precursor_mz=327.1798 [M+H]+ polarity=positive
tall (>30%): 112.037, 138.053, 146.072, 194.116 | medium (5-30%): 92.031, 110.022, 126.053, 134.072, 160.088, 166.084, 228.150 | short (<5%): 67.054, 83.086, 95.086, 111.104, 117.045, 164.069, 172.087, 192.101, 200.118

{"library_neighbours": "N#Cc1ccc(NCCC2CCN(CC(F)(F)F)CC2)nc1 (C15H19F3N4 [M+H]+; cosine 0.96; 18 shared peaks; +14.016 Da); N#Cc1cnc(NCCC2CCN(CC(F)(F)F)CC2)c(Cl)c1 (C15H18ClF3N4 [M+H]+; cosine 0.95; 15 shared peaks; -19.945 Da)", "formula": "C16H21F3N4", "precursor_ion": "C16H22F3N4+", "fragments": "194.116 C9H15F3N+; 166.084 C7H11F3N+; 146.072 C8H8N3+; 138.053 C5H7F3N+; 134.072 C7H8N3+; 126.053 C4H7F3N+; 112.037 C3H5F3N+; 110.022 C3H3F3N+", "groups": "tertiary amine; nitrile; pyridine; piperidine; trifluoromethyl", "smiles": "Cc1ccc(NCCC2CCN(CC(F)(F)F)CC2)nc1C#N", "name": "3-methyl-6-({2-[1-(2,2,2-trifluoroethyl)piperidin-4-yl]ethyl}amino)pyridine-2-carbonitrile", "instrument": "Bruker timsTOF Pro 2", "collision_energy": "40 eV", "ccs": "165.8"}
